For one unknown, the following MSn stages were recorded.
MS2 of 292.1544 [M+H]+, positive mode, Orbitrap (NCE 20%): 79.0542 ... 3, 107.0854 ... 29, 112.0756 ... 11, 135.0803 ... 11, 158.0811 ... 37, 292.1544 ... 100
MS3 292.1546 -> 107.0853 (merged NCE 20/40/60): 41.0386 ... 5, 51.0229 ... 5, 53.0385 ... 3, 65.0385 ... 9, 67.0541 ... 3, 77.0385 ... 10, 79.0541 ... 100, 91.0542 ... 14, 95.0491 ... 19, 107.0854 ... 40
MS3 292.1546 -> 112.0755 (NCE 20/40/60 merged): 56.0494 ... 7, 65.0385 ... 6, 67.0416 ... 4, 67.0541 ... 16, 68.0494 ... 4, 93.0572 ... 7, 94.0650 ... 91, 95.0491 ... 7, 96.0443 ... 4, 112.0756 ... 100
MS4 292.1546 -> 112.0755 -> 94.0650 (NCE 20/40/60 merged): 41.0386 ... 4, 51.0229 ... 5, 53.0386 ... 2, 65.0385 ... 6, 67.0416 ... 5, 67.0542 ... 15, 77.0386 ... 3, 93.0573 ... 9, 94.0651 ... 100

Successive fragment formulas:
C16H22NO4+ -(C8H11NO4)-> C8H11+
C16H22NO4+ -(C10H12O3)-> C6H10NO+ -(H2O)-> C6H8N+
Formula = C16H21NO4
Smiles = C1(C(=O)N2C(C(=O)O)CC3OCCC32)CC2C=CC1CC2
